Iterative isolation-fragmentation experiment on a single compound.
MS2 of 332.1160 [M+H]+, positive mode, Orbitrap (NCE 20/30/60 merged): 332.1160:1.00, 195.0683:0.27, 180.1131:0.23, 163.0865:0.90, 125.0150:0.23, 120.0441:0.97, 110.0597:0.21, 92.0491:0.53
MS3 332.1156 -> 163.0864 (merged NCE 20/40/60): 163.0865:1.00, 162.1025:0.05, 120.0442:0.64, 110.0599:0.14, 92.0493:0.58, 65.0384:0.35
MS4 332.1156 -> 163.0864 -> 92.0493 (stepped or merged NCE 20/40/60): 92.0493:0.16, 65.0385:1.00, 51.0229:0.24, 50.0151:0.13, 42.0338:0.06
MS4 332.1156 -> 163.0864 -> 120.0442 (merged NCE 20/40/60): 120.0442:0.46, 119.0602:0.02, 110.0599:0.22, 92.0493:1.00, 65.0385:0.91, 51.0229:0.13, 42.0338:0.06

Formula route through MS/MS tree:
C17H19ClN3O2+ -(C8H8ClNO)-> C9H11N2O+ -(C3H5NO)-> C6H6N+
C17H19ClN3O2+ -(C8H8ClNO)-> C9H11N2O+ -(C2H5N)-> C7H6NO+
Formula: C17H18ClN3O2
Smiles: c1(CC(=O)NCCNC(=O)c2ccc(C)nc2)ccc(Cl)cc1
Name: N-(2-{[(4-chlorophenyl)acetyl]amino}ethyl)-6-methylnicotinamide
